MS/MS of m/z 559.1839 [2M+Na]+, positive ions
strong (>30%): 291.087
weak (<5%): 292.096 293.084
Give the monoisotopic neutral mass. 268.0979. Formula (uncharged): C13H17ClN2O2. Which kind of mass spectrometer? Bruker timsTOF Pro 2. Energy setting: 40 eV. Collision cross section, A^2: 246.0.
